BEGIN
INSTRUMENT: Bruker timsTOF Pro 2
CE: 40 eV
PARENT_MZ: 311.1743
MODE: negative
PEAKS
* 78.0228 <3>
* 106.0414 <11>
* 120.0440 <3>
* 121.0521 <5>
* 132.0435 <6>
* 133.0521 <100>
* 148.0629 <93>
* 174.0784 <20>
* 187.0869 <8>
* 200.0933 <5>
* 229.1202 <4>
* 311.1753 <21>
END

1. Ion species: [M-H]-
2. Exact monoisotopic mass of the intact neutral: 312.1811
3. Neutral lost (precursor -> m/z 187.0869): C6H10N3
4. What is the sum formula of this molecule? C15H20N8
5. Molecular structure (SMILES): Cc1nnc2ccc(NC3CCCN(c4cnn(C)c4)C3)nn12
